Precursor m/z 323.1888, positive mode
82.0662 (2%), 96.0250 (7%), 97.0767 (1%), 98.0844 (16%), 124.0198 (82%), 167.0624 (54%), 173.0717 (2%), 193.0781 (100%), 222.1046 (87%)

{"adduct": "[M+H]+", "formula": "C16H23FN4O2", "fragments": "222.1046 C11H13FN3O+, 193.0781 C10H10FN2O+, 124.0198 C6H3FNO+", "smiles": "CCC(C)NC(=O)CN1CCN(C(=O)c2ccncc2F)CC1", "instrument": "Bruker timsTOF Pro 2", "collision_energy": "40 eV", "ccs": "184.9"}
